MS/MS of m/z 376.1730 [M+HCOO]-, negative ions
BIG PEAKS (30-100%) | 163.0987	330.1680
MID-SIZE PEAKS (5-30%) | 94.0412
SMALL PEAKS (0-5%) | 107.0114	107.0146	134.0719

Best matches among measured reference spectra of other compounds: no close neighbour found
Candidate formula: C15H21N7O2
Losses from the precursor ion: CH2O2 (formic acid from the adduct) to 330.1680
Translate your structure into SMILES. COCCn1cc(NC(=O)N2CCN(c3ncccn3)CC2)cn1
Instrument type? Bruker timsTOF Pro 2
Which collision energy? stepped 20/40/60 eV
CCS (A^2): 273.7
